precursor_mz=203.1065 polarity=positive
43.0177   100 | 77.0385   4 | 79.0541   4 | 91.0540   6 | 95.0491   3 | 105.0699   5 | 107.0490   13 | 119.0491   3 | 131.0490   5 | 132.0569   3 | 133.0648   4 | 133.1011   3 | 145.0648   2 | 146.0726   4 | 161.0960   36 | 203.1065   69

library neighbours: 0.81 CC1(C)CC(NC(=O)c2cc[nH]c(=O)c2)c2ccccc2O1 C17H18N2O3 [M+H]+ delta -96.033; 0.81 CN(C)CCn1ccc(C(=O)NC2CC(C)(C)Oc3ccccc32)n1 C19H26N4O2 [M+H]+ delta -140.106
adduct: [M+H]+
formula: C13H14O2
diagnostic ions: 91.0540 = benzyl/tropylium, 77.0385 = phenyl
class: Benzopyrans
name: Demethoxyencecalin
smiles: CC(=O)c1ccc2c(c1)C=CC(C)(C)O2
instrument: Orbitrap ID-X, MSn scans merged into one pseudo-MS2
collision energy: merged NCE 20/30/40/60
